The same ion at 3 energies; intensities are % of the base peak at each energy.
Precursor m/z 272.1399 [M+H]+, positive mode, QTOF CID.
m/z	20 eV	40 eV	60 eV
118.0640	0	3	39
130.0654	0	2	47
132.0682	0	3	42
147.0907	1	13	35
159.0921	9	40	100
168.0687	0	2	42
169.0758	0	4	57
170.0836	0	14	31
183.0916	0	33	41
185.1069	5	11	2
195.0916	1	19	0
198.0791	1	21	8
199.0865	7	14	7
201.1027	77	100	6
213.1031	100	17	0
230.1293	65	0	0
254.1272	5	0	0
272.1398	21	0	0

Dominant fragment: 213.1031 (C13H13N2O+) at low energy, 159.0921 (C10H11N2+) at high energy.
{"formula": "C15H17N3O2", "smiles": "CC(=O)N1CC(C(=O)Nc2ccc3[nH]c(C)cc3c2)C1", "name": "1-acetyl-N-(2-methyl-1H-indol-5-yl)azetidine-3-carboxamide"}
